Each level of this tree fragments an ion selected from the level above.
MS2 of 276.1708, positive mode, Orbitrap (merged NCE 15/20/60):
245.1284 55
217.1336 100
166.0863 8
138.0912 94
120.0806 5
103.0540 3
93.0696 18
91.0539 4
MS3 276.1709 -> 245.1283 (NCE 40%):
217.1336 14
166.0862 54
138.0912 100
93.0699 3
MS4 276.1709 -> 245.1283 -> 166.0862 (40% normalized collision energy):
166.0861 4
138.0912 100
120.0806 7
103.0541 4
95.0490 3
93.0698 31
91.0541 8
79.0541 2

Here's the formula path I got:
C15H22N3O2+ -(CH5N)-> C14H17N2O2+
- Which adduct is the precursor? [M+H]+
- Deduce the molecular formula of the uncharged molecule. C15H21N3O2
- Inferred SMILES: CNC(=O)C1CCCN1C(=O)c1ccc(C(C)C)cn1
